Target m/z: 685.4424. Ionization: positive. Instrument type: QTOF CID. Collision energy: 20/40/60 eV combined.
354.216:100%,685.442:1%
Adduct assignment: [2M+Na]+
Elemental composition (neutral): C19H29N3O2
Key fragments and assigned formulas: 354.216 C19H29N3NaO2+
